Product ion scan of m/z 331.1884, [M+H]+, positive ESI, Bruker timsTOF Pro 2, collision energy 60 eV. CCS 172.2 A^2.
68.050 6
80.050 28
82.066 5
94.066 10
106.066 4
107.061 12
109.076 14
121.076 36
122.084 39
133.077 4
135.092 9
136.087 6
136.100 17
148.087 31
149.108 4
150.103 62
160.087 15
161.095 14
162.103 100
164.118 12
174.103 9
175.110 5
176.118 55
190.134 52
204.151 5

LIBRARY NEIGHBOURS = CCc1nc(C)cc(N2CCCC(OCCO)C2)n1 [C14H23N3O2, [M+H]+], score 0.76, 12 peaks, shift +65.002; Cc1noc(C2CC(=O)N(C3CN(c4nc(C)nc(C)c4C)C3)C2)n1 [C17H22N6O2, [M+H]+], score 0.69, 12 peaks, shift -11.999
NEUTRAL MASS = 330.1804
CANDIDATE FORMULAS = C21H27FS (-1.9 ppm), C16H22N6O2 (+2.1 ppm), C11H20F2N10 (-8.9 ppm); 37 CHNOPSFCl formulas within 10 ppm
FORMULA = C16H22N6O2
SMILES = c1(C)nc(C)c(C)c(N2CCCC(n3cc(C(=O)OC)nn3)C2)n1
NAME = methyl 1-[1-(2,5,6-trimethylpyrimidin-4-yl)piperidin-3-yl]-1H-1,2,3-triazole-4-carboxylate
